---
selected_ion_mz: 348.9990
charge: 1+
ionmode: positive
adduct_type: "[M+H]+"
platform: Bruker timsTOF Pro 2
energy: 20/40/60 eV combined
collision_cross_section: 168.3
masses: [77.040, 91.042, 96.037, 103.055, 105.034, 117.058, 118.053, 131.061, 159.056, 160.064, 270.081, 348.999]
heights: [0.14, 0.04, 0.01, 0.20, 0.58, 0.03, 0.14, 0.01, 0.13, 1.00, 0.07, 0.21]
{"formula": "C15H10BrFN2O2", "rdbe": "11", "name": "2-[(2-bromo-4-fluorophenoxy)methyl]-5-phenyl-1,3,4-oxadiazole", "smiles": "Fc1ccc(OCc2nnc(-c3ccccc3)o2)c(Br)c1"}
